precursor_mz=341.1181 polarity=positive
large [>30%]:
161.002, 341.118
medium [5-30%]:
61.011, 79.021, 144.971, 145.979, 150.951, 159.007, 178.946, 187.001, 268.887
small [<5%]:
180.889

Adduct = [M+Na]+
Formula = C16H16F2N4O
Smiles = O=C(NC1(C(F)F)CC1)c1nc(C2CC2)n(-c2ccccc2)n1
Name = 5-cyclopropyl-N-[1-(difluoromethyl)cyclopropyl]-1-phenyl-1H-1,2,4-triazole-3-carboxamide
Instrument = Orbitrap ID-X, MSn scans merged into one pseudo-MS2
Collision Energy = stepped or merged NCE 20/30/40/60
